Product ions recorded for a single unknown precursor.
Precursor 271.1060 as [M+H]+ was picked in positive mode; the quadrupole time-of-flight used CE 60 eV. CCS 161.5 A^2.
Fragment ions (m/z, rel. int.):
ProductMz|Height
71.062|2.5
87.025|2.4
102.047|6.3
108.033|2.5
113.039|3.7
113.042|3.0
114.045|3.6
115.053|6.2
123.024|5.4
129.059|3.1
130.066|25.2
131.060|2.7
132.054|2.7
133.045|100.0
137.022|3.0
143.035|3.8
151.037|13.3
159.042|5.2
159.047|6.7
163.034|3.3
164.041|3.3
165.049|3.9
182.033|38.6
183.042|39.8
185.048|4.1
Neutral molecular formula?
C13H13F3N2O
Which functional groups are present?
urea, benzene ring, trifluoromethyl, alkyne
Best-matching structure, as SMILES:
CCNC(=O)NCC#Cc1cccc(C(F)(F)F)c1
